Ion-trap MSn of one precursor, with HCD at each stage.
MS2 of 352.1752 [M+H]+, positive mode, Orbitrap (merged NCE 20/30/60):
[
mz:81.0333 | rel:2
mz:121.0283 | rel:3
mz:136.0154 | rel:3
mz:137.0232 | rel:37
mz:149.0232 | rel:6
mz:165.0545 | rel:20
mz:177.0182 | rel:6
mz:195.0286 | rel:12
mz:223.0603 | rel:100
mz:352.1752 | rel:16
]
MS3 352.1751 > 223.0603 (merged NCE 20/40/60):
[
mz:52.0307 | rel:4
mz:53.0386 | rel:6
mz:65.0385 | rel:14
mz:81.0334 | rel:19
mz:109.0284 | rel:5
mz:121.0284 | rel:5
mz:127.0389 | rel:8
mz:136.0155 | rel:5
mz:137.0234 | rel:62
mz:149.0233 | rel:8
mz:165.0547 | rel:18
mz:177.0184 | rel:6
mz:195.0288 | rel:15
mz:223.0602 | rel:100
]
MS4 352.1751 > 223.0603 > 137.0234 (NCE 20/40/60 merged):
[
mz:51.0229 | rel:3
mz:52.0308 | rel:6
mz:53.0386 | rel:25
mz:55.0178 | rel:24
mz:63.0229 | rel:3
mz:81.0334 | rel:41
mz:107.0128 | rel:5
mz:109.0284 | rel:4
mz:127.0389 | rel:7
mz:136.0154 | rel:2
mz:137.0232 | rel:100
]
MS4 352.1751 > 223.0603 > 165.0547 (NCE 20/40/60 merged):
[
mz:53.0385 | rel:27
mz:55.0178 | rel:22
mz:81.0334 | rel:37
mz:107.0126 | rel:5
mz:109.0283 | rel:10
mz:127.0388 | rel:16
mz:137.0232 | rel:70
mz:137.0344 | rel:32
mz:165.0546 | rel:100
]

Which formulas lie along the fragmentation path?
C18H26NO6+ -(C7H15NO)-> C11H11O5+ -(C4H6O2)-> C7H5O3+
C18H26NO6+ -(C7H15NO)-> C11H11O5+ -(C2H2O2)-> C9H9O3+
1. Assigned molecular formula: C18H25NO6
2. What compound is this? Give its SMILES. O1CCCCC1CN(C)C(=O)c1ccc(OCC(=O)O)c(OCC)c1
